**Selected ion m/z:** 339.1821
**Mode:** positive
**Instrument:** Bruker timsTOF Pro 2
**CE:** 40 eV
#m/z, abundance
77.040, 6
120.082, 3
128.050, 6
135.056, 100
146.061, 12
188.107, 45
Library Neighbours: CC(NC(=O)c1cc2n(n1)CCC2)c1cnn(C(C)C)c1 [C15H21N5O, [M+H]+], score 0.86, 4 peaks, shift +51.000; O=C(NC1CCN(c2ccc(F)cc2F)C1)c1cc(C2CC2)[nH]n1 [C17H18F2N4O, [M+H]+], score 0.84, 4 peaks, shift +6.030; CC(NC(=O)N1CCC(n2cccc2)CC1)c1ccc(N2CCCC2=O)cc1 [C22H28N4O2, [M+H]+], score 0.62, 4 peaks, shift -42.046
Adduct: [M+H]+
Neutral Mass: 338.1743
Formula: C19H22N4O2
Precursor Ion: C19H23N4O2+
Smiles: O=C(NCCCC(=O)N1CCc2ccccc21)c1cc(C2CC2)[nH]n1
